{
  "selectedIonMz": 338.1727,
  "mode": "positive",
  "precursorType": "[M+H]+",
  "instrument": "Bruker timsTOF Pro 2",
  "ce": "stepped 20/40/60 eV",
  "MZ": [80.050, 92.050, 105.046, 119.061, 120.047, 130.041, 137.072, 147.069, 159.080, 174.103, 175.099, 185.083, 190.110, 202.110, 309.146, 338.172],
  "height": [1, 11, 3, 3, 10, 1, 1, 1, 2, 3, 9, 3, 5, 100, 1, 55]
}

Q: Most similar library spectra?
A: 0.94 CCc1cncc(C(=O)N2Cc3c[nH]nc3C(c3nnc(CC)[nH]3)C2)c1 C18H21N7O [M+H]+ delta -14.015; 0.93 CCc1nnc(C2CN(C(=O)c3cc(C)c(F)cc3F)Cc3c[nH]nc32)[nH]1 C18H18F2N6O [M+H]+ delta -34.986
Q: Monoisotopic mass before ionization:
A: 337.1651
Q: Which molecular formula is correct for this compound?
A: C17H19N7O
Q: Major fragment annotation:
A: 202.110 C10H12N5+; 190.110 C9H12N5+; 175.099 C9H11N4+; 120.047 C7H6NO+; 92.050 C6H6N+
Q: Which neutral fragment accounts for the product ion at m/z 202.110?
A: C7H8N2O
Q: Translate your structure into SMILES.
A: CCc1nnc(C2CN(C(=O)c3ccc(C)nc3)Cc3c[nH]nc32)[nH]1
